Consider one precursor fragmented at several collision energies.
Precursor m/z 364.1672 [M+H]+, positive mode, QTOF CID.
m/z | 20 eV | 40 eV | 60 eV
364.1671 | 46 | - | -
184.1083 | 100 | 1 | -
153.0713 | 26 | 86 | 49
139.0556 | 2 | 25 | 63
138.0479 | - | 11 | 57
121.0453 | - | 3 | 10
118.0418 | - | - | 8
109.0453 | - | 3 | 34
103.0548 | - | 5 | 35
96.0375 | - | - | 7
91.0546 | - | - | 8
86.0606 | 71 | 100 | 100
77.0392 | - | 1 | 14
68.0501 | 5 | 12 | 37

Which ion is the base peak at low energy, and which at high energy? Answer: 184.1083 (C8H14N3O2+) and 86.0606 (C4H8NO+), respectively.
Fragments	184.1083 C8H14N3O2+, 153.0713 C9H10FO+, 139.0556 C8H8FO+, 121.0453 C8H6F+, 109.0453 C7H6F+, 103.0548 C8H7+, 86.0606 C4H8NO+, 68.0501 C4H6N+
Formula	C18H22FN3O4
Smiles	CCc1noc(C2CC(O)CN2C(=O)CCc2cccc(OC)c2F)n1
